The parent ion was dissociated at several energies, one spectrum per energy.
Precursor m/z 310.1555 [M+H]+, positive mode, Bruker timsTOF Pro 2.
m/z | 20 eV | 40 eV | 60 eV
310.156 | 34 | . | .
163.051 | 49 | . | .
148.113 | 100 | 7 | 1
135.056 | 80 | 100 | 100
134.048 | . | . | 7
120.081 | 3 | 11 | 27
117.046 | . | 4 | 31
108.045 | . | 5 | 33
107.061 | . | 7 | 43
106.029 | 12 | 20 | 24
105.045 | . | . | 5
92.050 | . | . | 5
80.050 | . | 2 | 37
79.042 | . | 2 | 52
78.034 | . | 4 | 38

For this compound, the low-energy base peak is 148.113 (C10H14N+) and the high-energy base peak is 135.056 (C7H7N2O+).
1. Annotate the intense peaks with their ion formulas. 163.051 C8H7N2O2+; 148.113 C10H14N+; 135.056 C7H7N2O+; 120.081 C8H10N+; 117.046 C7H5N2+; 108.045 C6H6NO+; 107.061 C6H7N2+; 106.029 C6H4NO+
2. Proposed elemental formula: C18H19N3O2
3. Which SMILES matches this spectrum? CC1CCN(C(=O)CNC(=O)c2cccnc2)c2ccccc21
